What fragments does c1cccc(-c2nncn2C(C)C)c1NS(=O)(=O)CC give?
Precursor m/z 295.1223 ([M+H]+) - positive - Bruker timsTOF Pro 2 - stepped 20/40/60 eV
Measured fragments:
104.050 8
118.055 7
119.061 6
131.061 23
133.064 3
160.075 100
186.103 3
187.099 3
189.114 3
201.114 13
202.121 8
253.076 19
295.123 24
Collision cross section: 162.1
